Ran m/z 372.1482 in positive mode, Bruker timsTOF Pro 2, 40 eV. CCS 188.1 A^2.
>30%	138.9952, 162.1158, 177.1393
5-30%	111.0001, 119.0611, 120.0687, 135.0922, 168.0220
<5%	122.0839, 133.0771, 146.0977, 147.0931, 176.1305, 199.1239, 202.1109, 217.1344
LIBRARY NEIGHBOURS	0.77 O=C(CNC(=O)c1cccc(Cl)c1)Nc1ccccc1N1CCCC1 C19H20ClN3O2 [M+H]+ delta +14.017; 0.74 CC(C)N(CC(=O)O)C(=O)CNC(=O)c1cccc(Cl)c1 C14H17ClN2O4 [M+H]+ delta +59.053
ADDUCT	[M+H]+
NEUTRAL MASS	371.1401
FORMULA	C20H22ClN3O2
SMILES	CC1CN(C)c2ccccc2N(C(=O)CNC(=O)c2cccc(Cl)c2)C1
